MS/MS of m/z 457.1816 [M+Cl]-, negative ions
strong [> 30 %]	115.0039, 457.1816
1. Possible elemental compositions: C16H26N10O4 (-3.9 ppm), C23H31FO6 (+4.1 ppm), C20H36Cl2N2O3 (+4.5 ppm), C27H34S2 (+4.8 ppm); 55 CHNOPSFCl formulas within 5 ppm
2. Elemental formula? C23H31FO6
3. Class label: Lipids and lipid-like molecules > Steroids and steroid derivatives > Pregnane steroids
4. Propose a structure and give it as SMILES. CC(=O)OCC(=O)C1(O)CCC2C3CCC4=CC(=O)CCC4(C)C3(F)C(O)CC21C
5. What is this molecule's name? Fludrocortisone acetate
6. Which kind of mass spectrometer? Orbitrap ID-X
7. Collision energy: 20% (normalized)
